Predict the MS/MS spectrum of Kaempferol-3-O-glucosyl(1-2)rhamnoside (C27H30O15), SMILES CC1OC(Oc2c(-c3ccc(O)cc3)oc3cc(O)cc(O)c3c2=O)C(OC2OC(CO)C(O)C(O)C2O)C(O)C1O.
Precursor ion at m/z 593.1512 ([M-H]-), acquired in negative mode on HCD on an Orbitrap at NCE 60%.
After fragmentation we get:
151.003 , 4 "C7H3O4-";
227.034 , 27;
229.049 , 4;
255.029 , 77 "C14H7O5-";
256.037 , 7 "C14H8O5-";
257.044 , 3 "C14H9O5-";
284.031 , 100 "C15H8O6-";
285.040 , 15 "C15H9O6-"
